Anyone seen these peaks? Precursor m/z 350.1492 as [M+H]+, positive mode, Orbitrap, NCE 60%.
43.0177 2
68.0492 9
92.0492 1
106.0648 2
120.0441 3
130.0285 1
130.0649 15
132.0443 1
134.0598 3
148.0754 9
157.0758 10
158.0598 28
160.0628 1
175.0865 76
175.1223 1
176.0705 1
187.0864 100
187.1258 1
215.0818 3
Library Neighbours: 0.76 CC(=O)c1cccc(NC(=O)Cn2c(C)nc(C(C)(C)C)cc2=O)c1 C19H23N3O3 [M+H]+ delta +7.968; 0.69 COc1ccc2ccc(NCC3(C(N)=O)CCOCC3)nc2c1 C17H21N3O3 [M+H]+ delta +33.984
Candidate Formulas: C20H19N3O3 (-2.1 ppm), C13H19N9OS (-4.0 ppm), C12H26ClF2N3O2S (+4.8 ppm), C18H18F3N3O (+4.9 ppm); 33 CHNOPSFCl formulas within 5 ppm
Formula: C20H19N3O3
Fragments: 187.0864 C11H11N2O+; 175.0865 C10H11N2O+; 158.0598 C10H8NO+
Smiles: CCc1nc(OCC(=O)Nc2cccc(C(C)=O)c2)c2ccccc2n1
